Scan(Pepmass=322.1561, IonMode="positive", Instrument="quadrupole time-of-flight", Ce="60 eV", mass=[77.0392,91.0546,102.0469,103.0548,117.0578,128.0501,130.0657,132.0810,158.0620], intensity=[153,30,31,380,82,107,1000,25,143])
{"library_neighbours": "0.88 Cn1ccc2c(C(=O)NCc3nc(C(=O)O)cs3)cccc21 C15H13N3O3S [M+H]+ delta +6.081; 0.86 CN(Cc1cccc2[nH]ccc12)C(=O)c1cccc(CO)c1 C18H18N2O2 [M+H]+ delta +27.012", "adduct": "[M+H]+", "neutral_mass": "321.1477", "formula": "C19H19N3O2", "precursor_ion": "C19H20N3O2+", "smiles": "CCC(=O)Nc1cccc(NC(=O)c2cccc3c2ccn3C)c1", "name": "1-methyl-N-(3-propanamidophenyl)-1H-indole-4-carboxamide"}
